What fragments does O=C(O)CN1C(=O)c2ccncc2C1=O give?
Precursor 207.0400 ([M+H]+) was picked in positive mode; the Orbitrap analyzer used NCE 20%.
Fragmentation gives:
207.0401 999 C9H7N2O4+
189.0283 29
163.0503 120 C8H7N2O2+
161.0346 59 C8H5N2O2+
